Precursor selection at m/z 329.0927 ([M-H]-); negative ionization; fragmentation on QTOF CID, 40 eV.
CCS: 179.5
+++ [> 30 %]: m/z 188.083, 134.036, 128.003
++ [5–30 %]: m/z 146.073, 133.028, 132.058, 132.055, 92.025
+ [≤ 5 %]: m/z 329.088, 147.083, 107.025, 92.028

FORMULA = C15H15ClN6O
GROUPS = aniline nitrogen; pyridine; piperidine; imidazole; pyrimidine; aryl chloride
SMILES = O=c1[nH]c2cccnc2n1C1CCN(c2ncncc2Cl)CC1
